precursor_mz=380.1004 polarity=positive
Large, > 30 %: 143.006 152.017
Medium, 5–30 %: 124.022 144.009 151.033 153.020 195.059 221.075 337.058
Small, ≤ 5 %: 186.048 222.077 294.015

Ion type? [M+H]+. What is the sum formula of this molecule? C18H19ClFN3OS. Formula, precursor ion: C18H20ClFN3OS+. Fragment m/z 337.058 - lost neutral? C2H5N. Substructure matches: amide, tertiary amine, benzene ring, piperazine, thiazole, aryl fluoride, aryl chloride. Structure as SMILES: O=C(c1csc(C2CC2)n1)N1CCN(Cc2c(F)cccc2Cl)CC1. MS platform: Bruker timsTOF Pro 2. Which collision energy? 40 eV. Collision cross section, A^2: 189.6.
